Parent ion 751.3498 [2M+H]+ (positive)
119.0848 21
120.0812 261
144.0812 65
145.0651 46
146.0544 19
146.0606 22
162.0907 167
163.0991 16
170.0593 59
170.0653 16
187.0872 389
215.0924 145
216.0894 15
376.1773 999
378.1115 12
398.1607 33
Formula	C21H21N5O2
Fragments	376.1773 C21H22N5O2+; 215.0924 C11H11N4O+; 162.0907 C10H12NO+; 144.0812 C10H10N+; 120.0812 C8H10N+
Smiles	CC(NC(=O)c1ccc2c(c1)CCC2)c1ccc(-n2cc(C(N)=O)nn2)cc1
Instrument	Bruker timsTOF Pro 2
Collision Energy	stepped 20/40/60 eV
Ccs	277.2
